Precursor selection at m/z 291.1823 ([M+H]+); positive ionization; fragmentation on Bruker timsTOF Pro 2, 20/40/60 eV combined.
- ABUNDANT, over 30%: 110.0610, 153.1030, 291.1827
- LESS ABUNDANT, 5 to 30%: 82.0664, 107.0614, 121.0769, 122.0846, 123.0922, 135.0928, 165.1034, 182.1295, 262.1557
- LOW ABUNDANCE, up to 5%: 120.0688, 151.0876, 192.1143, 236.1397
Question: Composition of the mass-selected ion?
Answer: C15H23N4O2+
Question: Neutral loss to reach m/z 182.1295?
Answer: C6H7NO
Question: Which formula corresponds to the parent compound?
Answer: C15H22N4O2
Question: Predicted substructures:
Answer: secondary amine; imidazole
Question: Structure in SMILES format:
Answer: CCc1ncc(CNCC2CCOC2c2nccn2C)o1
